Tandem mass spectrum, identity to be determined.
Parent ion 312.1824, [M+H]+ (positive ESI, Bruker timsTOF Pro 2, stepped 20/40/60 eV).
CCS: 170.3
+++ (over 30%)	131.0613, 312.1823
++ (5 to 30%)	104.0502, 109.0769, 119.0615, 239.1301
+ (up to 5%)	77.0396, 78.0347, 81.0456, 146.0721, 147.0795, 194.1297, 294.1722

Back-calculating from [M+H]+, 312.1824 - 1.0073 yields a neutral mass of 311.1751 Da.
The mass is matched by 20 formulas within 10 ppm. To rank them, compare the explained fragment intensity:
C17H21N5O +1.6 ppm, 100%
C14H22FN5O2 -2.0 ppm, 94%
C15H26N3O2P -3.7 ppm, 92%
C14H25N5OS -9.2 ppm, 92%
C16H26ClN3O -4.2 ppm, 23%
Record: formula C17H21N5O; mass accuracy +1.6 ppm; RDBE 10; chosen by fragment support.
Assign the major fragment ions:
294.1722 C17H20N5+, loss of water (H2O)
131.0613 C8H7N2+, loss of C9H15N3O
119.0615 C7H7N2+, loss of C10H15N3O
109.0769 C6H9N2+, loss of C11H13N3O
104.0502 C7H6N+, loss of C10H16N4O
Q: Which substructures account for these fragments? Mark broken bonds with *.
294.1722 *CCC(NCc1cccc2nccn12)C(*)c1nccn1CC
131.0613 *Cc1cccc2nccn12
119.0615 *c1cccc2nccn12
109.0769 *C(*)c1nccn1CC
The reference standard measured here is (2S,3S)-2-(1-ethyl-1H-imidazol-2-yl)-N-({imidazo[1,2-a]pyridin-5-yl}methyl)oxolan-3-amine, C17H21N5O, CCn1ccnc1C1OCCC1NCc1cccc2nccn12.
Alternative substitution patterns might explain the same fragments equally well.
